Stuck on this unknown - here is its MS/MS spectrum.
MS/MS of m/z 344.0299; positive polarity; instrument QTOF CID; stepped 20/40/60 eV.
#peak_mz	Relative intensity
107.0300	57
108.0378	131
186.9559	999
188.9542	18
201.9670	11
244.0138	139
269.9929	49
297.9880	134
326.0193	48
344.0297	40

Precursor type [M+H]+; M(neutral) = 344.0299 - 1.0073 = 343.0226 Da.
Allowing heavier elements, C14H15BrFNO3 fits at +2.0 ppm (RDBE 7).
MS2 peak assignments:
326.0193 C14H14BrFNO2+, loss of water (H2O)
297.9880 C12H10BrFNO2+, loss of C2H6O
269.9929 C11H10BrFNO+, loss of C3H6O2 (methyl acetate or propionic acid)
244.0138 C10H12BrFN+, loss of C4H4O3
186.9559 C7H5BrF+, loss of C7H11NO3
108.0378 C7H5F+, loss of C7H11BrNO3
107.0300 C7H4F+, loss of C7H12BrNO3
We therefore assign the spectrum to CC(C(=O)O)C(=O)N(Cc1cc(Br)ccc1F)C1CC1, a compound of formula C14H15BrFNO3.
Note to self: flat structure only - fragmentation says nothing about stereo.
